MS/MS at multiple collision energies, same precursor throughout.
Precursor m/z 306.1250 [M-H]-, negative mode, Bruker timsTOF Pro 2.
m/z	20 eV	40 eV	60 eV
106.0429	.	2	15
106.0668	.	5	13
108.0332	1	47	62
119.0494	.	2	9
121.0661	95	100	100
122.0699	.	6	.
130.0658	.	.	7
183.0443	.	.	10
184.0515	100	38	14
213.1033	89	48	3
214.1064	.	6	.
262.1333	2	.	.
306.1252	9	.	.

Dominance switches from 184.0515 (C10H6N3O-) to 121.0661 (C8H9O-) across the collision energy range.
Fragment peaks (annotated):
213.1033 C13H13N2O-, 184.0515 C10H6N3O-, 121.0661 C8H9O-, 108.0332 C5H4N2O-
Give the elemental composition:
C18H17N3O2
Proposed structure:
Cc1cccc(Oc2ncccc2NC(=O)c2ccc[nH]2)c1C
